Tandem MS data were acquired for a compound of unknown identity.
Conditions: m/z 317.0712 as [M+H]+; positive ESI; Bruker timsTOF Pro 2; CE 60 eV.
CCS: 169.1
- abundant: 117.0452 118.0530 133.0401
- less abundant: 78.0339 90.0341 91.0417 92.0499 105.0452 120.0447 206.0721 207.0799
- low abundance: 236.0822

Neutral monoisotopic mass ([M+H]+): 317.0712 - 1.0073 = 316.0639 Da
Of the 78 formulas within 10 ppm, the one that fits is C14H12N4O3S (+2.9 ppm, RDBE 11).
Fragment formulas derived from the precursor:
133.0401 C7H5N2O+, loss of C7H8N2O2S
120.0447 C7H6NO+, loss of C7H7N3O2S
118.0530 C7H6N2+, loss of C7H7N2O3S
117.0452 C7H5N2+, loss of C7H8N2O3S
105.0452 C6H5N2+, loss of C8H8N2O3S
92.0499 C6H6N+, loss of C8H7N3O3S
91.0417 C6H5N+, loss of C8H8N3O3S
90.0341 C6H4N+, loss of C8H9N3O3S
Explained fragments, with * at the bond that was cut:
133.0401 *Nc1ccccc1C(N)=O
120.0447 *c1ccccc1C(N)=O
118.0530 *c1c[nH]c2ncccc12
117.0452 *c1c[nH]c2ncccc12
So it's c1(NS(=O)(=O)c2c[nH]c3ncccc23)ccccc1C(N)=O, which fits C14H12N4O3S.
